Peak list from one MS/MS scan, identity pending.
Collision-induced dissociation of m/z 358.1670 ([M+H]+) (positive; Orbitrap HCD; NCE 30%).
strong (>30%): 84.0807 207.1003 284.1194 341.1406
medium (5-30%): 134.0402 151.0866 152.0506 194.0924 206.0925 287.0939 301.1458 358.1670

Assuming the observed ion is [M+H]+, M is 358.1670 - 1.0073 = 357.1597 Da.
Candidates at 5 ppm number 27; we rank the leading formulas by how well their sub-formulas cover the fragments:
C18H20FN5O2 -1.1 ppm, 100%
C19H24N3O2P -2.5 ppm, 85%
C11H28N5O4PS -0.7 ppm, 83%
C9H22F2N9O2P -1.4 ppm, 81%
The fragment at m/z 134.0402 argues against C19H24N3O2P, since only C18H20FN5O2 gives a fit, namely C8H5FN+.
Going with C18H20FN5O2 here - most fragments fit it, -1.1 ppm off, RDBE 11.
Breaking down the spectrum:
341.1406 C18H18FN4O2+, loss of ammonia (H3N)
287.0939 C14H12FN4O2+, loss of C4H9N
284.1194 C16H15FN3O+, loss of C2H6N2O
207.1003 C10H13N3O2+, loss of C8H8FN2
194.0924 C9H12N3O2+, loss of C9H9FN2
134.0402 C8H5FN+, loss of C10H16N4O2
84.0807 C5H10N+, loss of C13H11FN4O2; tetrahydropyridinium (piperidine type)
Fragment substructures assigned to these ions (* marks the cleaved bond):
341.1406 *C1CCCN(c2cc(=O)n(C)c(=O)n2Cc2cc(F)ccc2C#N)C1
207.1003 *C1CCCN(c2cc(=O)n(C)c(=O)n2*)C1
134.0402 *Cc1cc(F)ccc1C#N
Based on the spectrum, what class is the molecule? Benzonitriles
We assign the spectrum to Trelagliptin, formula C18H20FN5O2, SMILES Cn1c(=O)cc(N2CCCC(N)C2)n(Cc2cc(F)ccc2C#N)c1=O.
